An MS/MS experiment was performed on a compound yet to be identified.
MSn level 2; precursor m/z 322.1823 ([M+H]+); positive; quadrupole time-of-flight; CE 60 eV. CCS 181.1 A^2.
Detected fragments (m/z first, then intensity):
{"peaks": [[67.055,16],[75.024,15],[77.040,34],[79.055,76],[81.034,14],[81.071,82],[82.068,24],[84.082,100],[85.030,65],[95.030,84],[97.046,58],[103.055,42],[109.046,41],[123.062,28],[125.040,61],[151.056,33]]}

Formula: C18H24FNO3
Smiles: O=C(CCC1CCCO1)N1CCC(Oc2ccc(F)cc2)CC1
Name: 1-[4-(4-fluorophenoxy)piperidin-1-yl]-3-(oxolan-2-yl)propan-1-one
